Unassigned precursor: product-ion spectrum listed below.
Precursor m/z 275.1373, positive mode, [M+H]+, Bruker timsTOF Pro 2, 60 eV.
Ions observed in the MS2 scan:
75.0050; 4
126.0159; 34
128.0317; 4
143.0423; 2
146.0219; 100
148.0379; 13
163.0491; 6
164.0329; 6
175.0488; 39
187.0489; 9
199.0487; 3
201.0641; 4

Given [M+H]+, one obtains M = 275.1373 - 1.0073 = 274.1300 Da.
Mass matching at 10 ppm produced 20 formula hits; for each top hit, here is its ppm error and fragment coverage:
C13H17F3N2O +2.6 ppm, 99%
C11H14N8O +3.5 ppm, 81%
C7H19FN4O6 +4.2 ppm, 84%
C10H18N4O5 +8.4 ppm, 94%
C8H20F2N4O2S +9.2 ppm, 69%
Of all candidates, C13H17F3N2O explains the product ions best (+2.6 ppm, RDBE 5).
So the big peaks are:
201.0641 C9H8F3N2+, loss of C4H10O
187.0489 C8H6F3N2+, loss of C5H12O
175.0488 C7H6F3N2+, loss of C6H12O
163.0491 C6H6F3N2+, loss of C7H12O
148.0379 C6H5F3N+, loss of C7H13NO
146.0219 C6H3F3N+, loss of C7H15NO
Observed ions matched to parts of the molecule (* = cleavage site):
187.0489 *C(C)N(*)c1ccc(C(F)(F)F)cn1
175.0488 *CN(*)c1ccc(C(F)(F)F)cn1
163.0491 *N(*)c1ccc(C(F)(F)F)cn1
148.0379 *c1ccc(C(F)(F)F)cn1
The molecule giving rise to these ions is CC1CCC(CO)CN1c1ccc(C(F)(F)F)cn1 (C13H17F3N2O).
